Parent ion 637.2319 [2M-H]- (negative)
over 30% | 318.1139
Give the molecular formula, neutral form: C15H18ClN5O. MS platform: Bruker timsTOF Pro 2. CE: 20 eV. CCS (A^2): 258.4.
